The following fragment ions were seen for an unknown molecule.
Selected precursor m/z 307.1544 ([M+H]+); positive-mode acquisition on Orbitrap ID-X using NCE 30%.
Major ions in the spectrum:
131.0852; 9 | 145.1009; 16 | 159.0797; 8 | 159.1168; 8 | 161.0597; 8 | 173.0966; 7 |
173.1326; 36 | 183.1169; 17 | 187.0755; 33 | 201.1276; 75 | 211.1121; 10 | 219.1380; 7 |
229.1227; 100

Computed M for [M+H]+: 307.1544 - 1.0073 = 306.1471
5 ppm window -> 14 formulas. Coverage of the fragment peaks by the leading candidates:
C17H22O5 +1.3 ppm, 94%
C12H23ClN4O3 +4.1 ppm, 58%
C11H23N4O4P +4.7 ppm, 90%
The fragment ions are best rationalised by C17H22O5 (delta +1.3 ppm, RDBE 7).
Fragment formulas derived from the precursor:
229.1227 C15H17O2+, loss of C2H6O3
211.1121 C15H15O+, loss of C2H8O4
201.1276 C14H17O+, loss of C3H6O4
187.0755 C12H11O2+, loss of C5H12O3
183.1169 C14H15+, loss of C3H8O5
173.1326 C13H17+, loss of C4H6O5
145.1009 C11H13+, loss of C6H10O5
Origin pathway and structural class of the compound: Terpenoids / Sesquiterpenoids
Spectrum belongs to (9a-hydroxy-3,8a-dimethyl-5-methylidene-2-oxo-4,4a,6,7,8,9-hexahydrobenzo[f][1]benzofuran-8-yl) acetate (C17H22O5); structure given as C=C1CCC(OC(C)=O)C2(C)CC3(O)OC(=O)C(C)=C3CC12.
